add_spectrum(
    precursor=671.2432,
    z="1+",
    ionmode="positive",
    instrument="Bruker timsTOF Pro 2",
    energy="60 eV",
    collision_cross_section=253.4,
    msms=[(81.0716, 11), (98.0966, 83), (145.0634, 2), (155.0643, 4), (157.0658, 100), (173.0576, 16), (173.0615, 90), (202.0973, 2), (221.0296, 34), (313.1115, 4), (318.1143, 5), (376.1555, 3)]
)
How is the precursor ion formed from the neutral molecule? [2M+H]+
Formula: C17H21NO4S
What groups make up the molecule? alcohol; methoxy; sulfonamide; benzene ring
Molecule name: N-[(1S,2S)-2-hydroxycyclohexyl]-4-methoxynaphthalene-1-sulfonamide
Proposed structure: COc1ccc(S(=O)(=O)NC2CCCCC2O)c2ccccc12
